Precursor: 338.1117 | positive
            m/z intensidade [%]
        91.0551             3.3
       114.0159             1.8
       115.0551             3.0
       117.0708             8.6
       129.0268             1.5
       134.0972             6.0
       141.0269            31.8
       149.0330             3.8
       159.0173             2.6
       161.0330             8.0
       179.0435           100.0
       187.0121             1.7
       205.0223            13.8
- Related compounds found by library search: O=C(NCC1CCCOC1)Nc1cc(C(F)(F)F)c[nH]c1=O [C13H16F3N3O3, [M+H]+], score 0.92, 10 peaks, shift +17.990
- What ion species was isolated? [M+H]+
- Give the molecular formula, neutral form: C16H14F3N3O2
- MS2 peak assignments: 205.0223 C7H4F3N2O2+; 179.0435 C6H6F3N2O+; 161.0330 C6H4F3N2+
- SMILES: O=C(Nc1cc(C(F)(F)F)c[nH]c1=O)NC1CC1c1ccccc1
- Instrument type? Bruker timsTOF Pro 2
- Which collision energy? stepped 20/40/60 eV
- CCS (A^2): 168.7
